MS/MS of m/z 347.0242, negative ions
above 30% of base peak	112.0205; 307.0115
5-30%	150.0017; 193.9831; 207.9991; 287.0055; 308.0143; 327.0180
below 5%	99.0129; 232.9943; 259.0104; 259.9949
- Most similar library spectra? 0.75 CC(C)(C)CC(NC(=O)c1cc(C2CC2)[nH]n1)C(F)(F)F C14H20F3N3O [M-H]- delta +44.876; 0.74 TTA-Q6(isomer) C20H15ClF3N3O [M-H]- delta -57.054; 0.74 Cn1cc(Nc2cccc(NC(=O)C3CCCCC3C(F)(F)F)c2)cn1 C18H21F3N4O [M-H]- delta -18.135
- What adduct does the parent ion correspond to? [M-H]-
- Which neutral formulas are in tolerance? C14H12ClF3N2OS (+1.1 ppm), C15H13ClF3O2P (+6.0 ppm), C10H13N4O6PS (+6.1 ppm), C15H10F5O2P (-6.8 ppm), C11H10F2N4O5S (-7.2 ppm); 136 CHNOPSFCl formulas within 10 ppm
- Formula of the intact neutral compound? C14H12ClF3N2OS
- What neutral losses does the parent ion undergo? FH (hydrogen fluoride) to 327.0180
- Can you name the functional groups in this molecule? amide, benzene ring, thiazole, trifluoromethyl, aryl chloride
- Canonical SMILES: O=C(CCC(F)(F)F)NCc1cnc(-c2ccc(Cl)cc2)s1
- Instrument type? Bruker timsTOF Pro 2
- Collision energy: 20/40/60 eV combined
- CCS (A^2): 179.2
